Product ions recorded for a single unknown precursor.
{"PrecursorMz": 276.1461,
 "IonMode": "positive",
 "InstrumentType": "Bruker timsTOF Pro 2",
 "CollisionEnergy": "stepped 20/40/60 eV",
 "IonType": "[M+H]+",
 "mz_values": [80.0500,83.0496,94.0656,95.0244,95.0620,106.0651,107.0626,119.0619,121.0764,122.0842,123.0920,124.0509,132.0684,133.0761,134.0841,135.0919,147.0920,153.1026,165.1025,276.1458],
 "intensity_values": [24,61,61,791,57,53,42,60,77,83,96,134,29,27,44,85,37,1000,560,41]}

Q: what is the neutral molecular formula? C13H17N5O2. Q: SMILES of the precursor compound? Cn1nccc1C1OCCC1CNC(=O)c1cc[nH]n1. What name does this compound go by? N-{[(2R,3S)-2-(1-methyl-1H-pyrazol-5-yl)oxolan-3-yl]methyl}-1H-pyrazole-3-carboxamide.
